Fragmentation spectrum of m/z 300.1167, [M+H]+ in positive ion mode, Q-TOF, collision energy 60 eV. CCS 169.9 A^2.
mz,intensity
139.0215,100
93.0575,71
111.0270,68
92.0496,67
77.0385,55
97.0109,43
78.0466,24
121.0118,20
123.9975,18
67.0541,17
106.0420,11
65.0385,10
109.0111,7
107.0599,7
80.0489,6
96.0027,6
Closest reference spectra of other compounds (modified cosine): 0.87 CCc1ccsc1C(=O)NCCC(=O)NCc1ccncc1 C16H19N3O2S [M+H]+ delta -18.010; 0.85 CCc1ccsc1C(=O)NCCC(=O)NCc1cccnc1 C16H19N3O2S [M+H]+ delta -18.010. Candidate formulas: C16H17N3OS (+0.6 ppm), C14H22NO2PS (-4.9 ppm), C15H22ClNOS (-5.5 ppm); 31 CHNOPSFCl formulas within 10 ppm. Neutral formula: C16H17N3OS. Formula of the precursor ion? C16H18N3OS+. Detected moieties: amide, nitrile, pyridine, thiophene. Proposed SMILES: CCc1ccsc1C(=O)N(CCC#N)Cc1cccnc1.
